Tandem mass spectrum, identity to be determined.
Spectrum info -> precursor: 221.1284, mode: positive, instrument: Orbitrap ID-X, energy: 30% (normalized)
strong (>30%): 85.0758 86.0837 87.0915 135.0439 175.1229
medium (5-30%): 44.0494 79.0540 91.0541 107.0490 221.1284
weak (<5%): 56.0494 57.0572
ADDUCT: [M+H]+
FORMULA: C12H16N2O2
SMILES: O=C(O)C(c1ccccc1)N1CCNCC1
NAME: 2-phenyl-2-(piperazin-1-yl)acetic acid
